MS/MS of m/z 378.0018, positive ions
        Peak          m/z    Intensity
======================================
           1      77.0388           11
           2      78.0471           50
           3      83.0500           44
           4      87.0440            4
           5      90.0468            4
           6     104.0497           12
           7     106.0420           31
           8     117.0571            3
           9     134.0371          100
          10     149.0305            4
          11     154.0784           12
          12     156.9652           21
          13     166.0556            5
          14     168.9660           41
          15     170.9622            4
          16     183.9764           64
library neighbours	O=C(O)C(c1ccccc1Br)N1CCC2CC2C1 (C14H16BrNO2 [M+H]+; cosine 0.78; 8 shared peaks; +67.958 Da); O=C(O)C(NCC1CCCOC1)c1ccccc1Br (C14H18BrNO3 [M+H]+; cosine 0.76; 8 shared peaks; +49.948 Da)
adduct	[M+H]+
formula	C13H16BrNO5S
precursor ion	C13H17BrNO5S+
fragments	183.9764 C7H7BrN+, 134.0371 C8H6O2+, 78.0471 C6H6+
smiles	O=C(O)C(NS(=O)(=O)CC1CCOC1)c1ccccc1Br
instrument	Bruker timsTOF Pro 2
collision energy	60 eV
ccs	169.3
